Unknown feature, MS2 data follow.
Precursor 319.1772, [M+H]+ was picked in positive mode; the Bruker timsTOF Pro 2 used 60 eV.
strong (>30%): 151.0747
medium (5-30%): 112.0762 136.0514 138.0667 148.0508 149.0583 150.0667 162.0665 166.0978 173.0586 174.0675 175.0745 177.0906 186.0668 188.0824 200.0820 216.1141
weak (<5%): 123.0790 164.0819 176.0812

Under [M+H]+, neutral M equals 319.1772 - 1.0073 = 318.1699 Da.
Tolerance 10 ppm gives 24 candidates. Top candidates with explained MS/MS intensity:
C16H22N4O3 +2.3 ppm, 100%
C16H22F4N2 -6.2 ppm, 94%
C9H19FN10O2 +7.2 ppm, 92%
In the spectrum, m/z 112.0762 is attributed to C6H10NO+ from C16H22N4O3, which C16H22F4N2 cannot reproduce.
Top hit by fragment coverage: C16H22N4O3 [+2.3 ppm, RDBE 8]
Product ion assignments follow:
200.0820 C11H10N3O+, loss of C5H13NO2
166.0978 C8H12N3O+, loss of C8H11NO2
162.0665 C8H8N3O+, loss of C8H15NO2
150.0667 C7H8N3O+, loss of C9H15NO2
136.0514 C6H6N3O+, loss of C10H17NO2
So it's COc1ccc(NC(=O)C2CC2)c(N2CCN(C(C)=O)CC2)n1, which fits C16H22N4O3.
